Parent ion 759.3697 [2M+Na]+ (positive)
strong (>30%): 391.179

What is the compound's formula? C22H25FN2O2
Annotated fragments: 391.179 C22H25FN2NaO2+
MS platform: Bruker timsTOF Pro 2
Collision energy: stepped 20/40/60 eV
Collision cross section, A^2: 275.2
